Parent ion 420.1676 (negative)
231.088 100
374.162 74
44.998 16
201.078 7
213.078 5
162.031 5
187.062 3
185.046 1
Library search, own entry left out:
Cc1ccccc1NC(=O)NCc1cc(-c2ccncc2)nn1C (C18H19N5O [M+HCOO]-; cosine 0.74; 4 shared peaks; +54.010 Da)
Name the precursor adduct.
[M+HCOO]-
Which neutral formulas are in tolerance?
C17H26FNO7 (+0.2 ppm), C21H21N5O2 (-0.3 ppm), C11H27FN5O6P (+2.9 ppm), C11H30N5O5PS (-3.0 ppm); 36 CHNOPSFCl formulas within 5 ppm
Best-fit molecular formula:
C21H21N5O2
What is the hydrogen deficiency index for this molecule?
14
Structure, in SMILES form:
O=c1c2cnc(N3CCOCC3)nc2ccn1CCc1c[nH]c2ccccc12
MS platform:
Orbitrap ID-X
CE:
stepped or merged NCE 15/20/60
